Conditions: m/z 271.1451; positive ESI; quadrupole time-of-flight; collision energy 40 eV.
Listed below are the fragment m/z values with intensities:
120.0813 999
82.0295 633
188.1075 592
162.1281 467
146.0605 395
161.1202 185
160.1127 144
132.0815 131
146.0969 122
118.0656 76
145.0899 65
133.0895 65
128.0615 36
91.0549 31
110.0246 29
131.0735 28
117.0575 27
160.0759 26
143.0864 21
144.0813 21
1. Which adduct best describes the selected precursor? [M+H]+
2. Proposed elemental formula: C16H18N2O2
3. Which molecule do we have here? 1-(9-methyl-2,3,4,5-tetrahydro-1H-1-benzazepin-1-yl)-2-(1,2-oxazol-3-yl)ethan-1-one
4. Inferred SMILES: Cc1cccc2c1N(C(=O)Cc1ccon1)CCCC2
